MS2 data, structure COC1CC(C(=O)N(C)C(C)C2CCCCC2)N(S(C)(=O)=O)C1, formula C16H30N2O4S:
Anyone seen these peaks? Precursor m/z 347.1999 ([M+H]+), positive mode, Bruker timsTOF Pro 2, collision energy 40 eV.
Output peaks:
Dominant, above 30% of base peak: 146.028 [C5H8NO2S+] 178.054 [C6H12NO3S+] 100.077 [C5H10NO+] 205.065
Intermediate, 5-30%: 109.077 [C6H9N2+] 127.088 [C6H11N2O+] 68.052 [C4H6N+]
Minor, below 5%: 99.069 [C5H9NO+]
CCS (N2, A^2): 181.2
